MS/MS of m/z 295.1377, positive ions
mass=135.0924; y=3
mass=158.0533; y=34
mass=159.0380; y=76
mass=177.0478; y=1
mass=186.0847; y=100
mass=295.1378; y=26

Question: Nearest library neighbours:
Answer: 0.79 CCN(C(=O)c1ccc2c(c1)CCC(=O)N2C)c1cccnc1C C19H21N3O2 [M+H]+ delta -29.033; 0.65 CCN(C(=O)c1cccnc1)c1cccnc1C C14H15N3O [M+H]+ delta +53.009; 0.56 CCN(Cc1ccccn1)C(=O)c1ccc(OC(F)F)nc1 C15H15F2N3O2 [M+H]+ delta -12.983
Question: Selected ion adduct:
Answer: [M+H]+
Question: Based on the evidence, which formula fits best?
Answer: C14H16F2N4O
Question: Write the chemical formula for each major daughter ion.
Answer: 186.0847 C8H10F2N3+, 159.0380 C6H5F2N2O+, 158.0533 C6H6F2N3+
Question: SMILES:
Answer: CCN(C(=O)c1cc(C(F)F)n(C)n1)c1ncccc1C
Question: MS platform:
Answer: Bruker timsTOF Pro 2
Question: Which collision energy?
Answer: 20 eV
